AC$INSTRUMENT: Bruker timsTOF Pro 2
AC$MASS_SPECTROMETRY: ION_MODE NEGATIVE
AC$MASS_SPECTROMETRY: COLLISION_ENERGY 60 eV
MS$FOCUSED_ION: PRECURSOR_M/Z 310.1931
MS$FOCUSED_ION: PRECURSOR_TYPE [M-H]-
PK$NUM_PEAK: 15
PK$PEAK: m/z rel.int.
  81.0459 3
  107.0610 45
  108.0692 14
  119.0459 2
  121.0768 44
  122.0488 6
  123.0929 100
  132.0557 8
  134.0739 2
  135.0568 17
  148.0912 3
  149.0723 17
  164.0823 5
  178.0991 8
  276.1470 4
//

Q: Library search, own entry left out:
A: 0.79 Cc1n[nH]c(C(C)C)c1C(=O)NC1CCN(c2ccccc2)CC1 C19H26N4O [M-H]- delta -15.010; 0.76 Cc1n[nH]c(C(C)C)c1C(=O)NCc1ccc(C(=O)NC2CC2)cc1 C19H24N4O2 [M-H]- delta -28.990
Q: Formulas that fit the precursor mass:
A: C19H25N3O (+2.0 ppm), C18H30ClNO (-3.9 ppm), C11H29N5O3S (+4.1 ppm), C14H31FNO3P (-7.0 ppm); 16 CHNOPSFCl formulas within 10 ppm
Q: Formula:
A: C19H25N3O
Q: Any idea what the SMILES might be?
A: Cc1n[nH]c(C(C)C)c1C(=O)NCC1CCCc2ccccc21
Q: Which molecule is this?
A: 3-methyl-5-(propan-2-yl)-N-[(1,2,3,4-tetrahydronaphthalen-1-yl)methyl]-1H-pyrazole-4-carboxamide
